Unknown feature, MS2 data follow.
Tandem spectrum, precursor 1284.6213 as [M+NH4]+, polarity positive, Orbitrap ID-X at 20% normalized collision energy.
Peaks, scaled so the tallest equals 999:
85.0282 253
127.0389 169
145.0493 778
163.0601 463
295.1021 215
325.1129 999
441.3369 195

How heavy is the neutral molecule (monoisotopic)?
1266.5881
Which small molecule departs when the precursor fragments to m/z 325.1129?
C47H77NO19
Proposed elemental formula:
C59H94O29
RDBE:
13
Chemical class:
Terpene glycosides
Identify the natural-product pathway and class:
Terpenoids / Triterpenoids / Oleanane triterpenoids
Substructure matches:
carboxylic acid, ester, alcohol, glycoside
Annotation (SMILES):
CC1(C)CCC2(C(=O)OC3OC(COC4OC(CO)C(O)C(O)C4OC4OC(CO)C(O)C(O)C4O)C(O)C(OC4OC(CO)C(O)C(O)C4O)C3O)CCC3(C)C(=CCC4C5(C)CCC(OC6OCC(O)C(O)C6O)C(C)(C(=O)O)C5CCC43C)C2C1
Natural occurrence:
Dianthus versicolor, Dianthus japonicus, Dianthus chinensis
